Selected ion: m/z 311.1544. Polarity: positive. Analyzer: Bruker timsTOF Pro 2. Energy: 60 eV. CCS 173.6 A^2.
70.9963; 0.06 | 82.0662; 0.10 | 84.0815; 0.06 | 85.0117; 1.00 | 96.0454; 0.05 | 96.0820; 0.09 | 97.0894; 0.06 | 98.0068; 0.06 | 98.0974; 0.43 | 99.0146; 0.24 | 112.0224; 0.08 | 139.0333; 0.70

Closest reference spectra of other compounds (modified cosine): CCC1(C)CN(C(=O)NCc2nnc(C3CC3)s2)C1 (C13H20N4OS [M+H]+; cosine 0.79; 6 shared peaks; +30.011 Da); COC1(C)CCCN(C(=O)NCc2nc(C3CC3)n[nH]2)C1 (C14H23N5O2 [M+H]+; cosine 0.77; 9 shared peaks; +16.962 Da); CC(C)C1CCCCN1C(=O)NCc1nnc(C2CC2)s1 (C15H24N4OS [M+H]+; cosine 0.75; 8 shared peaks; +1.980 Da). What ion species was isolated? [M+H]+. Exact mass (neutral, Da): 310.1463. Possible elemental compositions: C14H22N4O2S (+2.5 ppm), C13H26O6S (+6.8 ppm), C15H23N2O3P (+8.0 ppm), C11H26N4O2S2 (-8.4 ppm); 29 CHNOPSFCl formulas within 10 ppm. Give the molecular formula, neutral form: C14H22N4O2S. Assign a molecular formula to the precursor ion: C14H23N4O2S+. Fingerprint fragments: 84.0815 = tetrahydropyridinium (piperidine type). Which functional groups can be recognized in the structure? methoxy, urea, piperidine. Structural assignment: COC1(C)CCCN(C(=O)NCc2nnc(C3CC3)s2)C1.
